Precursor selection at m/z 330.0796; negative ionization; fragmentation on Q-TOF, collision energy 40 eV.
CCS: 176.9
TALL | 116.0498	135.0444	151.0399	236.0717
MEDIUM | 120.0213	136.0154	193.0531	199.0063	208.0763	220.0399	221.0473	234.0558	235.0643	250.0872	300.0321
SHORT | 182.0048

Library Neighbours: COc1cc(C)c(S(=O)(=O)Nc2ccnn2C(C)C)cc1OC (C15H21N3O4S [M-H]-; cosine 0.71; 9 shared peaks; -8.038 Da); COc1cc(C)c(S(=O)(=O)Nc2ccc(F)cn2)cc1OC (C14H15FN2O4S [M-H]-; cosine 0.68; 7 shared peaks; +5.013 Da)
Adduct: [M-H]-
Neutral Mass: 331.0878
Formula: C17H17NO4S
Fragments: 300.0321 C15H10NO4S-, 199.0063 C8H7O4S-, 135.0444 C8H7O2-, 116.0498 C8H6N-
Rdbe: 10
Groups: sulfone; methoxy; nitrile; benzene ring
Name: 4-[(4,5-dimethoxy-2-methylbenzenesulfonyl)methyl]benzonitrile
Smiles: Cc1cc(OC)c(OC)cc1S(=O)(=O)Cc1ccc(C#N)cc1
